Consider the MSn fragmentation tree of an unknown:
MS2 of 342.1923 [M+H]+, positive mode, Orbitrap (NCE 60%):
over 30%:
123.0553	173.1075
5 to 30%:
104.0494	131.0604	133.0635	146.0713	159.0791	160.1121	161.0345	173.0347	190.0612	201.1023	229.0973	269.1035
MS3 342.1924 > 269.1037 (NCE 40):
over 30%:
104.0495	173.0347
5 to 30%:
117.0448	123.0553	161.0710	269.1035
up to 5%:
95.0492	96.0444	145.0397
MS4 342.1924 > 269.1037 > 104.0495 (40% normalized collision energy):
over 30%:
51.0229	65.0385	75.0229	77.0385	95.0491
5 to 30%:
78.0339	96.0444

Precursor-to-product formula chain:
C18H24N5O2+ -(C4H11N)-> C14H13N4O2+ -(C7H7N3O2)-> C7H6N+
FORMULA: C18H23N5O2
SMILES: Cc1cc(C(=O)Nc2ccc(C(N)=O)c(N3CCCCC3)c2)n(C)n1
